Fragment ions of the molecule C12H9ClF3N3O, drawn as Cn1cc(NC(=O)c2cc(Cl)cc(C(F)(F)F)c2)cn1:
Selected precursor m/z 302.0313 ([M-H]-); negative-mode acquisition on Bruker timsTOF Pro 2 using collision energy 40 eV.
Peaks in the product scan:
m/z	abundance %
95.025	19
107.011	44
108.021	8
122.035	5
178.988	100
